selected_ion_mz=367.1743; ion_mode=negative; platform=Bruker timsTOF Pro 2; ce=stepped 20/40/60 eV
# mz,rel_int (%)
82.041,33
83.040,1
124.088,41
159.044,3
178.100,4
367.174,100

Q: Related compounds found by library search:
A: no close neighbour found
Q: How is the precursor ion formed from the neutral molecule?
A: [M-H]-
Q: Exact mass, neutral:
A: 368.1824
Q: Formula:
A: C18H23F3N4O
Q: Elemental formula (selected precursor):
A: C18H22F3N4O-
Q: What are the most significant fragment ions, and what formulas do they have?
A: 178.100 C9H12N3O-, 124.088 C6H10N3-, 82.041 C3H4N3-
Q: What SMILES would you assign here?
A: CC(C(=O)Nc1ccnn1C(C)C)N(C)Cc1ccc(C(F)(F)F)cc1
